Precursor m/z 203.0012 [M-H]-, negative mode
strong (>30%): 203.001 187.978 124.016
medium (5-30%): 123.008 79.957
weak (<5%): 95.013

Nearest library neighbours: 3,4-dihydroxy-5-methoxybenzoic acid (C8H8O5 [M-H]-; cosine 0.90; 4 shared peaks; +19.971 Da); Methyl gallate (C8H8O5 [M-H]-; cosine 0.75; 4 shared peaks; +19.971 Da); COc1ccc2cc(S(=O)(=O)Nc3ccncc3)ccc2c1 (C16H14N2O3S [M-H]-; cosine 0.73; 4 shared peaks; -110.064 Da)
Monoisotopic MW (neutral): 204.0092
Formulas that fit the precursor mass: C9H5N2O2P (-1.9 ppm), C5H10F2O2S2 (-2.7 ppm), C10H5ClN2O (-2.8 ppm), C7H8O5S (-3.8 ppm), C5H2F2N4O3 (-5.0 ppm); 6 CHNOPSFCl formulas within 5 ppm
Q: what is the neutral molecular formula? C7H8O5S
Fragment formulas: 187.978 C6H4O5S-; 79.957 O3S-
Identify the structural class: Benzenoids > Phenols > Methoxyphenols
Compound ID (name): 4-hydroxy-3-methoxybenzenesulfonic acid
Any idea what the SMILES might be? COc1cc(S(=O)(=O)O)ccc1O
MS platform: Orbitrap ID-X
Energy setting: merged NCE 20/30/60
